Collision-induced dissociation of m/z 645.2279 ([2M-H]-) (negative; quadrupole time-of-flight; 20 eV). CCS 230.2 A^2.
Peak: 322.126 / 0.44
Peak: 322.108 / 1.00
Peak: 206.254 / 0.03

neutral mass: 323.1169
formula: C16H18FNO5
precursor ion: C32H35F2N2O10-
